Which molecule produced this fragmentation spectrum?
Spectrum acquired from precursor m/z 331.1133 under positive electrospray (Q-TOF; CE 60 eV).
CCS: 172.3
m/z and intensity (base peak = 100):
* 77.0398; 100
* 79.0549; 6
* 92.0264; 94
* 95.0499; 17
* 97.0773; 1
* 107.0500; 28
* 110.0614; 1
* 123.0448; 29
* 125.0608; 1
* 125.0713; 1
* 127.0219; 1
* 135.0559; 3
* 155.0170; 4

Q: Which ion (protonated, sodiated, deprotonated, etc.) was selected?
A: [M+H]+
Q: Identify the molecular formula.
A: C14H19FN2O4S
Q: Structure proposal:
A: O=S(=O)(c1ccc(OC)cc1)N1CC(NC(=O)C(C)(C)F)C1
